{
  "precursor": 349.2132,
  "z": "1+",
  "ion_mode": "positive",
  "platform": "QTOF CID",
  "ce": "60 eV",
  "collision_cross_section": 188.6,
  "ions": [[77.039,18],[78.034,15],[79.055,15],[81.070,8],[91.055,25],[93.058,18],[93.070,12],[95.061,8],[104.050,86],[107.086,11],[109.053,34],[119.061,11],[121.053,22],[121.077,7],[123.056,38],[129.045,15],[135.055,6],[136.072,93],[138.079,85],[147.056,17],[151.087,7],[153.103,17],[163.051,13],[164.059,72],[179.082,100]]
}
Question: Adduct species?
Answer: [M+H]+
Question: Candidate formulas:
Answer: C19H28N2O4 (+2.9 ppm), C14H29ClN6O2 (+5.4 ppm), C19H29ClN4 (-6.2 ppm); 31 CHNOPSFCl formulas within 10 ppm
Question: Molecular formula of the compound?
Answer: C19H28N2O4
Question: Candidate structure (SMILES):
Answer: CCc1nc(OC)ccc1NC(=O)CC1CCC2(CCOCC2)CO1
Question: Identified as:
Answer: 2-{2,9-dioxaspiro[5.5]undecan-3-yl}-N-(2-ethyl-6-methoxypyridin-3-yl)acetamide
